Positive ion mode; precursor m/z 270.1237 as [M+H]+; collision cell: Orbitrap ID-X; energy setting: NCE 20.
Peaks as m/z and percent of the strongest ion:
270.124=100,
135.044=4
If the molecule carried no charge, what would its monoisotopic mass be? 269.1164
Formula: C15H15N3O2
Fragmentation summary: 135.044 C8H7O2+
In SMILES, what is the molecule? O=C(O)c1cccc(CNc2ncnc3c2CCC3)c1
